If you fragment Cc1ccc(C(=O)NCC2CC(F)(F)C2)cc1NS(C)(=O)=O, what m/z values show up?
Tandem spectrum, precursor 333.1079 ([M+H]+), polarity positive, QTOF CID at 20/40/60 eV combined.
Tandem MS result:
| M/Z | Relative intensity |
| :--- | :--- |
| 212.038 | 100 |
| 333.109 | 55 |
| 313.102 | 48 |
| 105.058 | 41 |
| 106.065 | 20 |
| 133.052 | 17 |
| 104.050 | 14 |
| 85.045 | 9 |
Ion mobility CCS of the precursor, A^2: 177.3
